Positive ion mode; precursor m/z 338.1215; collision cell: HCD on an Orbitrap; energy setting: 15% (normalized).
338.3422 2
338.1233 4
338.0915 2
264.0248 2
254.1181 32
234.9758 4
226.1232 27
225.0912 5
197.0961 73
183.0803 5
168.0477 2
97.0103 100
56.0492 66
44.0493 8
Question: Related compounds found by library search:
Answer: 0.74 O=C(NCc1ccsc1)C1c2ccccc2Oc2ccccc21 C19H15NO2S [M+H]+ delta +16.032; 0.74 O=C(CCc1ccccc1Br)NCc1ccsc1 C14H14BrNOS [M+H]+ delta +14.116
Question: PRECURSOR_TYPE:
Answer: [M+H]+
Question: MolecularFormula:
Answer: C20H19NO2S
Question: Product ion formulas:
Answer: 254.1181 C16H16NO2+, 226.1232 C15H16NO+, 225.0912 C15H13O2+, 197.0961 C14H13O+, 183.0803 C13H11O+, 97.0103 C5H5S+, 56.0492 C3H6N+, 44.0493 C2H6N+
Question: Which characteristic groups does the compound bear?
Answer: amide; benzene ring; thiophene
Question: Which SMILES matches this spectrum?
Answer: CC(Oc1ccc(-c2ccccc2)cc1)C(=O)NCc1cccs1
